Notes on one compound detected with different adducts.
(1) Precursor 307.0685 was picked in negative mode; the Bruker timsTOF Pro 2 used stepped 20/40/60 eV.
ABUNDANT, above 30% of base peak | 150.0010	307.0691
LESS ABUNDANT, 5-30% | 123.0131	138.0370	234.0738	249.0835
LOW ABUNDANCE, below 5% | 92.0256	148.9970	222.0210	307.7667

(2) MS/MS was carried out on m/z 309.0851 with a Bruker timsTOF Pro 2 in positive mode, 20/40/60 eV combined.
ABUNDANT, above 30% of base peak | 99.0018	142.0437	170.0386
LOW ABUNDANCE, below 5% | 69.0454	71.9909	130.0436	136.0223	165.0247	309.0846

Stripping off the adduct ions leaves 308.0758 from 307.0685 as [M-H]-; 308.0778 from 309.0851 as [M+H]+.
Formula: C13H16N4OS2
Fragments: from the [M-H]- precursor, 249.0835 C11H13N4OS-
Smiles: CSc1ccccc1NC(=O)CN(C)c1nnc(C)s1
